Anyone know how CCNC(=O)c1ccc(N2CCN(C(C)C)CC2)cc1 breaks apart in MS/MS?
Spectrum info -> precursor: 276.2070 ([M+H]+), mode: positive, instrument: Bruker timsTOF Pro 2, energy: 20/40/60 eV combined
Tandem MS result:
77.039 | 3 C6H5+
86.097 | 3 C5H12N+
91.054 | 3
103.055 | 3 C8H7+
118.065 | 7 C8H8N+
119.073 | 6 C8H9N+
120.081 | 31 C8H10N+
132.045 | 5 C8H6NO+
146.060 | 7 C9H8NO+
163.087 | 3 C9H11N2O+
163.123 | 13 C10H15N2+
175.087 | 3 C10H11N2O+
189.102 | 13 C11H13N2O+
191.118 | 50 C11H15N2O+
234.160 | 23 C13H20N3O+
276.207 | 100 C16H26N3O+
CCS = 177.7
